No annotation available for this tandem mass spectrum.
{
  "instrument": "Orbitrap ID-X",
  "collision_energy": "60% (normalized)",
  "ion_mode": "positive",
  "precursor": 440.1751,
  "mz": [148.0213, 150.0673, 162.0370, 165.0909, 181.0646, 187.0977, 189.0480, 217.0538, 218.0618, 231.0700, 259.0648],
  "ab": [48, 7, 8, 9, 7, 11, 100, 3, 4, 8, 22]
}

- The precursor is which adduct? [M+H]+
- What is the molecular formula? C22H25N5O3S
- Tentative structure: n12c(SCC(=O)NCCc3ccc(OC)c(OC)c3)nnc1N(c1ccccc1)CC2
